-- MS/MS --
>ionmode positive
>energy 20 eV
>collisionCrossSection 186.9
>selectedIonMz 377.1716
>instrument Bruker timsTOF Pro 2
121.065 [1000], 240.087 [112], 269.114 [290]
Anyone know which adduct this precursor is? [M+H]+
Top-ranked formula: C19H24N2O6
Annotated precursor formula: C19H25N2O6+
Indicative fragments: 121.065 = methoxybenzyl
What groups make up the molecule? carboxylic acid; amide; lactam; methoxy; benzene ring; morpholine
What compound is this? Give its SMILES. COc1ccc(CN2CC(C(=O)N3CCOC(CC(=O)O)C3)CC2=O)cc1
